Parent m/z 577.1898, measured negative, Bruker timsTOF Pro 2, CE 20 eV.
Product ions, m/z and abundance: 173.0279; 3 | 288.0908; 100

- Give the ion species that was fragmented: [2M-H]-
- Give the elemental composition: C12H19NO5S
- Annotated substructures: carboxylic acid, amide, sulfone, pyrrolidine
- Any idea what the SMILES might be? O=C(O)C1CCN(C(=O)CS(=O)(=O)C2CCCC2)C1
